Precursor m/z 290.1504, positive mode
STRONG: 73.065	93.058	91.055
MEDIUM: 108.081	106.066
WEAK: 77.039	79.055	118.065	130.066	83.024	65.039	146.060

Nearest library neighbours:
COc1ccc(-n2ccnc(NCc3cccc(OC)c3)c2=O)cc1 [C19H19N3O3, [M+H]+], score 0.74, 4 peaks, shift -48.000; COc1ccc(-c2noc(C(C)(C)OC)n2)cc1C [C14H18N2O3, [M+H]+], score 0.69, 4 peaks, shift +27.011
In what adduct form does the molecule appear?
[M+H]+
Possible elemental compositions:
C8H19N9OS (-0.7 ppm), C15H19N3O3 (+1.7 ppm), C13H21F2N3S (+2.4 ppm), C12H23ClF3NO (+3.8 ppm), C8H16FN9O2 (+7.0 ppm); 19 CHNOPSFCl formulas within 10 ppm
Which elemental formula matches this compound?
C15H19N3O3
Annotate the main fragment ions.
108.081 C7H10N+; 106.066 C7H8N+; 93.058 C6H7N+; 91.055 C7H7+; 73.065 C4H9O+
Deduced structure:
COC(C)(C)c1nc(CC(=O)Nc2ccc(C)cc2)no1
MS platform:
Bruker timsTOF Pro 2
CE:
60 eV
Collision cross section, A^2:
173.6
